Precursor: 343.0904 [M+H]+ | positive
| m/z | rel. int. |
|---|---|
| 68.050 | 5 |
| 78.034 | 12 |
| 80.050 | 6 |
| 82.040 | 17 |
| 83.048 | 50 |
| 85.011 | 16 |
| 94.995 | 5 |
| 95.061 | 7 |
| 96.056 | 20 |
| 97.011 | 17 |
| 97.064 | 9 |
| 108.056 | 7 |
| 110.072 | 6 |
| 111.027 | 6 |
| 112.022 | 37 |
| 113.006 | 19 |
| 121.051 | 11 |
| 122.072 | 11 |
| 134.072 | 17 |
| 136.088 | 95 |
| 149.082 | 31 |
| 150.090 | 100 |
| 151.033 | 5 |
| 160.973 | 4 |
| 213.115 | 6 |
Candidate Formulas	C17H17ClF2O3 (-0.9 ppm), C11H23N2O4PS2 (-1.6 ppm), C16H9F3N6 (-2.8 ppm), C13H18N4O3S2 (+3.2 ppm); 104 CHNOPSFCl formulas within 10 ppm
Formula	C13H18N4O3S2
Precursor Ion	C13H19N4O3S2+
Smiles	COCc1nc2n(n1)CCCC2NS(=O)(=O)c1ccc(C)s1
Name	N-[2-(methoxymethyl)-5H,6H,7H,8H-[1,2,4]triazolo[1,5-a]pyridin-8-yl]-5-methylthiophene-2-sulfonamide
Instrument	Bruker timsTOF Pro 2
Collision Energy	60 eV
Ccs	175.6
